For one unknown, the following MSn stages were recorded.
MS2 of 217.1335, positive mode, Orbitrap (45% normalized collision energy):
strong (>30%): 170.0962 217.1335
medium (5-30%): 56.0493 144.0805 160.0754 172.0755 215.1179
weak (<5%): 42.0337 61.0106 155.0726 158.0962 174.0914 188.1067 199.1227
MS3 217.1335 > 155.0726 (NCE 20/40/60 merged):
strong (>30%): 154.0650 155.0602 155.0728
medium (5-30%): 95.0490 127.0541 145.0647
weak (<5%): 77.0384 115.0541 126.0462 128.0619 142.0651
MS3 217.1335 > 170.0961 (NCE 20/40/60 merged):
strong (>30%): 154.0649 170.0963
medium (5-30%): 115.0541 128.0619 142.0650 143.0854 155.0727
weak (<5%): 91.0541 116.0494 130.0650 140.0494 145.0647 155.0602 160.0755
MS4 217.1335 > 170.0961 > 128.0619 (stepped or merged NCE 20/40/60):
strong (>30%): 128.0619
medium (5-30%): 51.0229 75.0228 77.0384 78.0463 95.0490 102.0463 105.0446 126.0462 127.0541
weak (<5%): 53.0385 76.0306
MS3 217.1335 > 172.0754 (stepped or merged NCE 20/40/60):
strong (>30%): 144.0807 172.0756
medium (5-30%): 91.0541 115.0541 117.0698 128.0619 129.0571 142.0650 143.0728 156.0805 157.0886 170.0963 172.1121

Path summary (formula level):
C13H17N2O+ -(C2H8NO)-> C11H9N+
C13H17N2O+ -(CH5NO)-> C12H12N+ -(C2H4N)-> C10H8+
C13H17N2O+ -(C2H7N)-> C11H10NO+
PRECURSOR_TYPE: [M+H]+. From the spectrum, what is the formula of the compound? C13H16N2O. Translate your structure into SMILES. Cc1ccc2c(c1)NC(=O)C21CCNCC1.
